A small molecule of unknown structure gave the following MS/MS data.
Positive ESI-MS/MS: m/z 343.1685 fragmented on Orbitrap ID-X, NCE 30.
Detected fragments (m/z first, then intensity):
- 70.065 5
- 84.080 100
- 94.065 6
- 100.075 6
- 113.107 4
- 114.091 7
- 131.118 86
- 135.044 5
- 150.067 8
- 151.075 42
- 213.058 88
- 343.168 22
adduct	[M+H]+
formula	C16H26N2O4S
smiles	COc1cc(C(C)NCC2(O)CCN(C)C2)ccc1S(C)(=O)=O
